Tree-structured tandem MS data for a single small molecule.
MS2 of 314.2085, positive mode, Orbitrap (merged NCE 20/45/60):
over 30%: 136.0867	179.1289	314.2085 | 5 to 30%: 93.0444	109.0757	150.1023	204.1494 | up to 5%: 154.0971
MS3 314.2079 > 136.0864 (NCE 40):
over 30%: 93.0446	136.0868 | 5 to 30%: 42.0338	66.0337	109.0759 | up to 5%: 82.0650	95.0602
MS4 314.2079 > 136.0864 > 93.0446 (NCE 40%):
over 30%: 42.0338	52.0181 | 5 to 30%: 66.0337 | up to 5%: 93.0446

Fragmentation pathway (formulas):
C16H24N7+ -(C9H14N4)-> C7H10N3+ -(C2H5N)-> C5H5N2+
- Which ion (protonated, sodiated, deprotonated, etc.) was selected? [M+H]+
- Which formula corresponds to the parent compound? C16H23N7
- Propose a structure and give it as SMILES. Cc1cc(N(C)C)nc(N2CCN(c3nccnc3C)CC2)n1
- Compound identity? N,N,6-trimethyl-2-[4-(3-methylpyrazin-2-yl)piperazin-1-yl]pyrimidin-4-amine
